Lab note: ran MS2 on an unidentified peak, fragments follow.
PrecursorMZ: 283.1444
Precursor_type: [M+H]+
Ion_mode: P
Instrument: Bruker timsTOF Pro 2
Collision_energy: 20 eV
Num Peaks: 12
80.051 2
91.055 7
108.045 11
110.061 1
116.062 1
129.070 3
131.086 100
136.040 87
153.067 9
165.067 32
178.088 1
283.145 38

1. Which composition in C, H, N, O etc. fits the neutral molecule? C17H18N2O2
2. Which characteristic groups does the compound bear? amide, benzene ring
3. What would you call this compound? 4-cyclopropyl-N-{[(1R,2R)-2-phenylcyclopropyl]methyl}-1,3-oxazole-5-carboxamide
4. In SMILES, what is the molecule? O=C(NCC1CC1c1ccccc1)c1ocnc1C1CC1
